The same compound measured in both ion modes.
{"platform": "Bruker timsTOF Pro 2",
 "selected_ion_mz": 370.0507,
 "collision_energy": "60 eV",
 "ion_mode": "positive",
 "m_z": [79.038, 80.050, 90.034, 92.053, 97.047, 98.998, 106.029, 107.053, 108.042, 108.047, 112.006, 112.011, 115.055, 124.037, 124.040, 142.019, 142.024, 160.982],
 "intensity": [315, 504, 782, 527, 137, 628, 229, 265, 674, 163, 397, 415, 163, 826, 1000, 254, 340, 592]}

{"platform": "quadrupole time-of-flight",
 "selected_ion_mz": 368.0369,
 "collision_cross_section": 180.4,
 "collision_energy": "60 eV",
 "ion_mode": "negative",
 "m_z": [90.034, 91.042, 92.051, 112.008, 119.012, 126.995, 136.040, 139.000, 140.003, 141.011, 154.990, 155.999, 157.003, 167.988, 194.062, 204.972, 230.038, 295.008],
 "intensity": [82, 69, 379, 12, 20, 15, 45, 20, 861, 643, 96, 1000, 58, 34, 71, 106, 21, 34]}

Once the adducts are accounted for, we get 369.0434 from 370.0507 as [M+H]+; 369.0442 from 368.0369 as [M-H]-.
1. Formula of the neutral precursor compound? C16H16ClNO5S
2. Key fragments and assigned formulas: from the [M-H]- precursor, 204.972 C7H6ClO3S-, 141.011 C7H6ClO-, 136.040 C7H6NO2-, 92.051 C6H6N-, 90.034 C6H4N-
3. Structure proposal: CCOc1cc(C)c(Cl)cc1S(=O)(=O)Nc1cccc(C(=O)O)c1
